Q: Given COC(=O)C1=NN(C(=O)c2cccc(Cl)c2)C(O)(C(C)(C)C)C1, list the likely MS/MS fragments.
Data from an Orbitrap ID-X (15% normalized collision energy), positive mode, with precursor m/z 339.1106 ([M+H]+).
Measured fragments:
57.0696 | 100 "C4H9+"
138.9942 | 36 "C7H4ClO+"
255.0529 | 40 "C11H12ClN2O3+"
279.0894 | 3 "C14H16ClN2O2+"
307.0844 | 9 "C15H16ClN2O3+"
321.0999 | 3 "C16H18ClN2O3+"
339.1102 | 15 "C16H20ClN2O4+"
